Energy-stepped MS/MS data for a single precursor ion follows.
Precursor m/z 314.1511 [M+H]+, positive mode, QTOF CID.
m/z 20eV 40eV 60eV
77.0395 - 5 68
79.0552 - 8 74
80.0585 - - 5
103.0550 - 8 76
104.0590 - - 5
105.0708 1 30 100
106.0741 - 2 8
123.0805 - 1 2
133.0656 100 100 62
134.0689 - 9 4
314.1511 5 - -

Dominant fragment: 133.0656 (C9H9O+) at low energy, 105.0708 (C8H9+) at high energy.
Question: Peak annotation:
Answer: 133.0656 C9H9O+, 105.0708 C8H9+, 103.0550 C8H7+, 79.0552 C6H7+, 77.0395 C6H5+
Question: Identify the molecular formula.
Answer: C17H19N3O3
Question: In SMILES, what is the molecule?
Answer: CCc1ccc(C(=O)N2CCN(C(=O)c3ccon3)CC2)cc1
Question: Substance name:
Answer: 1-(4-ethylbenzoyl)-4-(1,2-oxazole-3-carbonyl)piperazine
